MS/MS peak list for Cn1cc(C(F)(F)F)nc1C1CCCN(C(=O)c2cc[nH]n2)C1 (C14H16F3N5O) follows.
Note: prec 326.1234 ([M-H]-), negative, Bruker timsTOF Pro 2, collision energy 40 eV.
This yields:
67.0314[141],
110.0366[1000] (C4H4N3O-),
136.0509[21] (C6H6N3O-),
161.0327[101] (C6H4F3N2-),
162.0407[114],
163.0487[81] (C6H6F3N2-),
187.0495[141] (C8H6F3N2-),
188.0562[426],
201.0642[120] (C9H8F3N2-),
203.0794[114] (C9H10F3N2-),
258.0865[21] (C11H11F3N3O-)
